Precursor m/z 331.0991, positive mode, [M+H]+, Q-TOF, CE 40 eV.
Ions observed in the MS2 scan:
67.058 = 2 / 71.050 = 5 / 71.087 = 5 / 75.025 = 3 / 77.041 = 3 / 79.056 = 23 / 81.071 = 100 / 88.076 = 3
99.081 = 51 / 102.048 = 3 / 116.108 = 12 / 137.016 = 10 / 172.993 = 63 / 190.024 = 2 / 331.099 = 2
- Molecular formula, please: C15H20Cl2N2O2
- Give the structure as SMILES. O=C(NCCc1cc(Cl)cc(Cl)c1)NC1CCCOCC1
